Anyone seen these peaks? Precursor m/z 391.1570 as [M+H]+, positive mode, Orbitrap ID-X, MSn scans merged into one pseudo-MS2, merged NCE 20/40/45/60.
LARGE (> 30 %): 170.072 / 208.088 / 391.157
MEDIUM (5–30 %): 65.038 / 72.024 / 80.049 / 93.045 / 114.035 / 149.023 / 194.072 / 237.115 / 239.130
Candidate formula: C19H20F2N4O3
Substructures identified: amide; benzene ring; pyrrolidine; pyrimidine; aryl fluoride
Translate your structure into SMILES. Cc1nc(N2CC3CN(C(=O)COc4ccccc4F)CC3C2)[nH]c(=O)c1F
